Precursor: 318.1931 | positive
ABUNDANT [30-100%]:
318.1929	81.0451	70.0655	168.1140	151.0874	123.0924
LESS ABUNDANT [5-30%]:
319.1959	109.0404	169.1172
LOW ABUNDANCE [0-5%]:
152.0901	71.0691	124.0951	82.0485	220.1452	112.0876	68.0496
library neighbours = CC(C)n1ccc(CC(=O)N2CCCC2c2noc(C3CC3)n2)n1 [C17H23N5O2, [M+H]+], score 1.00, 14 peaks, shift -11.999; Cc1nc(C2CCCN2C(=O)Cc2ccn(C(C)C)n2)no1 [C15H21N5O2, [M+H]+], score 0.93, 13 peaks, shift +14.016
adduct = [M+H]+
candidate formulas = C16H23N5O2 (+2.0 ppm), C11H24ClN9 (+4.7 ppm), C10H25F2N5O4 (-5.2 ppm); 15 CHNOPSFCl formulas within 10 ppm
formula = C16H23N5O2
fragments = 168.1140 C8H14N3O+, 81.0451 C4H5N2+, 70.0655 C4H8N+
diagnostic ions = 70.0655 = pyrrolinium (proline/pyrrolidine immonium)
groups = amide; pyrrolidine; pyrazole
smiles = CCc1nc(C2CCCN2C(=O)Cc2ccn(C(C)C)n2)no1
instrument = Bruker timsTOF Pro 2
collision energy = 20/40/60 eV combined
ccs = 179.1
